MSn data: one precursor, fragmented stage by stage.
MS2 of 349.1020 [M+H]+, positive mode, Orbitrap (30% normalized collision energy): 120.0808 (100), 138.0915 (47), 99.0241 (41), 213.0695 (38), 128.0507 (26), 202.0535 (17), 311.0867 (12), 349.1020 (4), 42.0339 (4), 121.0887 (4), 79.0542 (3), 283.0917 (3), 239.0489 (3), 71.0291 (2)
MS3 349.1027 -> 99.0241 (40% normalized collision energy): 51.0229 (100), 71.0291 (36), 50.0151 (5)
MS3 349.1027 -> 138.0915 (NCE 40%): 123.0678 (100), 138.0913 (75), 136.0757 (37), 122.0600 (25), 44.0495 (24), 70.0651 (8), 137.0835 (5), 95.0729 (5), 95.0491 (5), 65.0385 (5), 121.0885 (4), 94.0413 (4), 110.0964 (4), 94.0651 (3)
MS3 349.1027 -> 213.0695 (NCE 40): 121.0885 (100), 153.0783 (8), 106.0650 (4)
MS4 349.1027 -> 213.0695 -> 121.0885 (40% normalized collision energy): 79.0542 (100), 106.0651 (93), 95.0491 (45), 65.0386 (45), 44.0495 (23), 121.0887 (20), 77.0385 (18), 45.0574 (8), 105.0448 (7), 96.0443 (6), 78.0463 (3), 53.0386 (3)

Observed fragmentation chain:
C14H19F2N2O4S+ -(C9H15FN2O3S)-> C5H4FO+
C14H19F2N2O4S+ -(C5H6F2O2)-> C9H13N2O2S+ -(CH2NO2S)-> C8H11N+
1. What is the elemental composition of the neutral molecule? C14H18F2N2O4S
2. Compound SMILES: CN(C)c1cccc(S(=O)(=O)N2CCC(F)(F)C(C(=O)O)C2)c1
